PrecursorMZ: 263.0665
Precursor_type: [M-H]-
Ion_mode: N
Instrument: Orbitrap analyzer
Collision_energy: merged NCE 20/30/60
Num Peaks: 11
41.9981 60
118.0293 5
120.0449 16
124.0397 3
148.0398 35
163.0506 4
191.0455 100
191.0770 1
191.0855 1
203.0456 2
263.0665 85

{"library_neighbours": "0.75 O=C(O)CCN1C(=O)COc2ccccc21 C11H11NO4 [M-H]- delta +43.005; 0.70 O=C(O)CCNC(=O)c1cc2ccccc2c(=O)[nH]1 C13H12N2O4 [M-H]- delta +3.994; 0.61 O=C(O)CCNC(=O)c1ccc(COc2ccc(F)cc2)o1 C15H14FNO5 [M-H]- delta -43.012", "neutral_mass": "264.0746", "formula": "C12H12N2O5", "diagnostic_ions": "41.9981 = cyanate", "smiles": "O=C(O)CCNC(=O)c1ccc2c(c1)OCC(=O)N2"}
